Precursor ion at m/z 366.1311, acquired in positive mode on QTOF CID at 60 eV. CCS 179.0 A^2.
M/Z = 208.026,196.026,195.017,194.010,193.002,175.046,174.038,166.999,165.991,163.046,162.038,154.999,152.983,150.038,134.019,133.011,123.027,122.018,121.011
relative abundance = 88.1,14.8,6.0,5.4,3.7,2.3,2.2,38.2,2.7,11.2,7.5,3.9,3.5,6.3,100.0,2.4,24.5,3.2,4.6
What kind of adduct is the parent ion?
[M+H]+
Write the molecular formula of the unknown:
C17H23N3O2S2
Best-matching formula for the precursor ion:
C17H24N3O2S2+
Report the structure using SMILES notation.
C(=O)(CNC(=O)C(C)(C)C)NCCc1ccc(-c2csc(C)n2)s1
Substance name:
2,2-dimethyl-N-[({2-[5-(2-methyl-1,3-thiazol-4-yl)thiophen-2-yl]ethyl}carbamoyl)methyl]propanamide
